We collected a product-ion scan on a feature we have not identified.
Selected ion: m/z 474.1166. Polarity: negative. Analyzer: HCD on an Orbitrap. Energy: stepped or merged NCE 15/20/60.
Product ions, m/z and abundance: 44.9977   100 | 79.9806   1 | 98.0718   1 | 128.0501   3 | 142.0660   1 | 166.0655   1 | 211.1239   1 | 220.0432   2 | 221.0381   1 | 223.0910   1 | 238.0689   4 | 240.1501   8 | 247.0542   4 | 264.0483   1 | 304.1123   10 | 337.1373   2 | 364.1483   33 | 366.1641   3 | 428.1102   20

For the [M+HCOO]- case the neutral comes to 474.1166 - 44.9982 = 429.1184 Da.
We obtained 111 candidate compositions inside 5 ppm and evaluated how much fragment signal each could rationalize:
C21H23N3O3S2 +0.7 ppm, 100%
C21H21ClFN5S -1.5 ppm, 100%
C11H21F2N9O3S2 +1.7 ppm, 100%
Equal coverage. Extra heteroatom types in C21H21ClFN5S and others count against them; C21H23N3O3S2 stands (+0.7 ppm, RDBE 12).
Reading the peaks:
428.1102 C21H22N3O3S2-, loss of formic acid from the adduct (CH2O2)
364.1483 C21H22N3OS-, loss of CH2O4S
304.1123 C15H18N3O2S-, loss of C7H6O3S
247.0542 C12H11N2O2S-, loss of C10H13NO3S
240.1501 C15H18N3-, loss of C7H6O5S2
Bond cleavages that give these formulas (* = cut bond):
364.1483 *N=C(C(C)=C(*)c1ccccc1)N1CCCN(C(=O)Cc2cccs2)CC1
304.1123 *N1CCCN(C2=NS(=O)(=O)C(c3ccccc3)=C2C)CC1
Name: 1-[4-(4-METHYL-1,1-DIOXIDO-5-PHENYL-3-ISOTHIAZOLYL)-1,4-DIAZEPAN-1-YL]-2-(2-THIENYL)ETHANONE; Formula: C21H23N3O3S2; SMILES: CC1=C(c2ccccc2)S(=O)(=O)N=C1N1CCCN(C(=O)Cc2cccs2)CC1
